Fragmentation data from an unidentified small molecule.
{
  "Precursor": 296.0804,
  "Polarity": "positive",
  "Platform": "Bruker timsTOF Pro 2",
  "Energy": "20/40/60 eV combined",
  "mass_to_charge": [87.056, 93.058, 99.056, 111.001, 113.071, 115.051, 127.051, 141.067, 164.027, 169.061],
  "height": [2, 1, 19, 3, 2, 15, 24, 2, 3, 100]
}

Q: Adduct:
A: [M+H]+
Q: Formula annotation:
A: C13H14ClN3O3
Q: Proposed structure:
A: CN1CC(=O)N(CCC(=O)Nc2cccc(Cl)c2)C1=O
Q: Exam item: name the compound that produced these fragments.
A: N-(3-chlorophenyl)-3-(3-methyl-2,5-dioxoimidazolidin-1-yl)propanamide
